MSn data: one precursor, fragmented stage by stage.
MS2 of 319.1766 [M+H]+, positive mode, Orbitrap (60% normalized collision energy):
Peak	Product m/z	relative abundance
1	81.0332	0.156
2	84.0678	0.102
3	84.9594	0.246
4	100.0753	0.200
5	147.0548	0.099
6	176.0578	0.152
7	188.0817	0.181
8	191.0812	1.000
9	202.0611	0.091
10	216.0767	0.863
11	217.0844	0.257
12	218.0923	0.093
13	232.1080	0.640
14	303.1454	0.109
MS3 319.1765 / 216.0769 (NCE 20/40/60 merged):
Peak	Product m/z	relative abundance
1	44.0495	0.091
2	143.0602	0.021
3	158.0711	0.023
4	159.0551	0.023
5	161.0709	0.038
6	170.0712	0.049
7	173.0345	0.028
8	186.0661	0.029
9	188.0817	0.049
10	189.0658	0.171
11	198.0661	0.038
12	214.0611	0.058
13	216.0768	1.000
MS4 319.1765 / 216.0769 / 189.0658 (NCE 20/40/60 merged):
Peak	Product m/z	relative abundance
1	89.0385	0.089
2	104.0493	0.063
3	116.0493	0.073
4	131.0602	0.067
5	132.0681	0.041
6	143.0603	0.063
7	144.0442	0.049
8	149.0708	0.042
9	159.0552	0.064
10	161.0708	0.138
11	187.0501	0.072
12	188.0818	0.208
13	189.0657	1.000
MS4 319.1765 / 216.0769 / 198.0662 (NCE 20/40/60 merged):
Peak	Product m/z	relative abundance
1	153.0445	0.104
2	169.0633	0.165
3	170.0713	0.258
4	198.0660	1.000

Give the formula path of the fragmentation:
C16H23N4O3+, minus C5H13NO gives C11H10N3O2+, minus CHN gives C10H9N2O2+
C16H23N4O3+, minus C5H13NO gives C11H10N3O2+, minus H2O gives C11H8N3O+
formula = C16H22N4O3
smiles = COc1cc2ncnc(N3CCN(CCO)CC3)c2cc1OC
